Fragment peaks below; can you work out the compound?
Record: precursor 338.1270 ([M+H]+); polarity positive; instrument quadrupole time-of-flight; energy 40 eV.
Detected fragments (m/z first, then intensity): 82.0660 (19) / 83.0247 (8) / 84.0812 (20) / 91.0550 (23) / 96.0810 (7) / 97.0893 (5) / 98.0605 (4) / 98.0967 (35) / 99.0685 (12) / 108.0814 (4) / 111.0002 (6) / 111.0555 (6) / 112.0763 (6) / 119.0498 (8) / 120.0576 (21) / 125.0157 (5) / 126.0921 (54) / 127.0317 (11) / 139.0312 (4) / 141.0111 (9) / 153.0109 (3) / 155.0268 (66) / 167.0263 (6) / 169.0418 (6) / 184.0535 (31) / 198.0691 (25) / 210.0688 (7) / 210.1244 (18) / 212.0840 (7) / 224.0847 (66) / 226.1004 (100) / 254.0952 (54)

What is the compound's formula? C16H20ClN3O3
Structure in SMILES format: Cc1noc(C2CN(CCOc3cccc(Cl)c3)CC(C)O2)n1
